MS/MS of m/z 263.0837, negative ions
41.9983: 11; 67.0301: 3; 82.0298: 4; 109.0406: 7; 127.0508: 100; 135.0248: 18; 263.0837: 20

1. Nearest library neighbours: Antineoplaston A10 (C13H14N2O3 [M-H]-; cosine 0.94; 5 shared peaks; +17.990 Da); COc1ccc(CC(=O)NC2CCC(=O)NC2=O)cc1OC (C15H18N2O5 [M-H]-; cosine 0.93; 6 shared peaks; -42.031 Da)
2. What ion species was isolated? [M-H]-
3. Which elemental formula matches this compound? C13H13FN2O3
4. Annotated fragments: 135.0248 C8H4FO-; 127.0508 C5H7N2O2-; 41.9983 CNO-
5. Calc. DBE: 8
6. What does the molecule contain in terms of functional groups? amide, imide, benzene ring, aryl fluoride
7. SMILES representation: O=C1CCC(NC(=O)Cc2ccc(F)cc2)C(=O)N1
8. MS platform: Orbitrap ID-X
9. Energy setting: NCE 15/20/30/60 merged
